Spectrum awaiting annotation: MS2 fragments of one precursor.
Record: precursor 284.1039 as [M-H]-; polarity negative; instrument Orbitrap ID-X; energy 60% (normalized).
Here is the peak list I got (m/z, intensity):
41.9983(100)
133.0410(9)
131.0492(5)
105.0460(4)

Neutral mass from [M-H]-: 284.1039 + 1.0073 = 285.1112 Da.
My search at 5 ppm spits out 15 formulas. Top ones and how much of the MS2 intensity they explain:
C15H15N3O3 -0.6 ppm, 100%
C10H16ClN7O +2.4 ppm, 100%
C8H15N9OS -3.0 ppm, 100%
C9H16N7O2P +3.0 ppm, 100%
Candidate C15H15N3O3 preferred (-0.6 ppm, RDBE 10); candidates such as C10H16ClN7O achieve the same coverage only with more heteroatom kinds.
Fragments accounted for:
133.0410 C7H5N2O-, loss of C8H9NO2
41.9983 CNO-, loss of C14H14N2O2; cyanate
These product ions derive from c1cc(-c2noc(=O)[nH]2)ccc1NC(=O)C1CC=CCC1, molecular formula C15H15N3O3.
No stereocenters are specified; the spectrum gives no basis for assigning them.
